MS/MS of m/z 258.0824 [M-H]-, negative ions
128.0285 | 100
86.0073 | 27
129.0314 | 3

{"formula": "C12H13N5S", "fragments": "128.0285 C4H6N3S-", "smiles": "CCc1nsc(NCc2ccc3[nH]cnc3c2)n1", "instrument": "Bruker timsTOF Pro 2", "collision_energy": "40 eV"}
